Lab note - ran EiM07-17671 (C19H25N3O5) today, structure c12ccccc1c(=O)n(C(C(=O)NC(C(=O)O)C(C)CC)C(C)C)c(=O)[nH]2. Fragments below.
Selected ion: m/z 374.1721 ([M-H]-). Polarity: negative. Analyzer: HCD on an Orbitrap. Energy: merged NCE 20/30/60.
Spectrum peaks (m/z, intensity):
30-100%	130.0862 [C6H12NO2-] 199.0861 [C12H11N2O-] 243.0756 [C13H11N2O3-]
5-30%	156.0316 171.0913 [C11H11N2-] 212.0449 242.0918 [C13H12N3O2-] 374.1698 [C19H24N3O5-]
0-5%	41.9979 [CNO-] 161.0343 [C8H5N2O2-] 168.0890 199.0372 255.0995 312.1697 [C18H22N3O2-] 356.1594 [C19H22N3O4-]
